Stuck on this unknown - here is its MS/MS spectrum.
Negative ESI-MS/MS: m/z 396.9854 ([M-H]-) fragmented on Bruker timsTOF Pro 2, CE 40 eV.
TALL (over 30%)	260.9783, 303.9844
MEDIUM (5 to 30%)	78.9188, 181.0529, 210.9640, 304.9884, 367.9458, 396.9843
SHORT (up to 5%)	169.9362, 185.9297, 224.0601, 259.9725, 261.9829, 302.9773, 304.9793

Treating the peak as [M-H]- leaves a neutral of 396.9854 + 1.0073 = 397.9927 Da.
Elemental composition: C15H15BrN2O4S, -2.3 ppm, RDBE 9.
Fragment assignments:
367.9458 C13H9BrN2O4S-, loss of C2H5
78.9188 Br-, loss of C15H14N2O4S; bromide
Give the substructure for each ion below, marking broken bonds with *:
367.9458 *Oc1cc(S(=O)(=O)Nc2ccccc2C(N)=O)ccc1Br
These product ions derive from CCOc1cc(S(=O)(=O)Nc2ccccc2C(N)=O)ccc1Br, molecular formula C15H15BrN2O4S.
